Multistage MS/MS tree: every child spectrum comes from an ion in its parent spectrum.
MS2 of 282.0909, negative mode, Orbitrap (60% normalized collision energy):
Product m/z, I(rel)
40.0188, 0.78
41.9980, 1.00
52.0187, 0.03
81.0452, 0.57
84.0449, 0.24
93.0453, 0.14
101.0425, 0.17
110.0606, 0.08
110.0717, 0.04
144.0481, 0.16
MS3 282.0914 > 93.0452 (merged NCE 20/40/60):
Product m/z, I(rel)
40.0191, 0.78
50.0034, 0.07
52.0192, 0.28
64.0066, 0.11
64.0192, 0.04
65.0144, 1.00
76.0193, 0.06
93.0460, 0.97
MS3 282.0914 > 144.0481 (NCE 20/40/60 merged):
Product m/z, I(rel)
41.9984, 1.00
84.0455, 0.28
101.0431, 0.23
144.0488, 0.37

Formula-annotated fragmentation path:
C12H16N3O3S- -(C7H11NO3S)-> C5H5N2-
C12H16N3O3S- -(C6H6N2O2)-> C6H10NOS-
Question: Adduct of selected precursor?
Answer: [M-H]-
Question: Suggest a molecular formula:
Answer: C12H17N3O3S
Question: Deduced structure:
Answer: n1[nH]c(CCNC(=O)C2CCSCC2)cc1C(=O)O
